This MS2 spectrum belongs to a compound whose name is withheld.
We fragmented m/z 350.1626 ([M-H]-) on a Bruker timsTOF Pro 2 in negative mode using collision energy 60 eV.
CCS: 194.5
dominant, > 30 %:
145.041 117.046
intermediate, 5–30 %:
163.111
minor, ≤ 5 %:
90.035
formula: C19H21N5O2
smiles: Cn1nc(C2CCCCC2)cc1NC(=O)c1n[nH]c2ccccc2c1=O
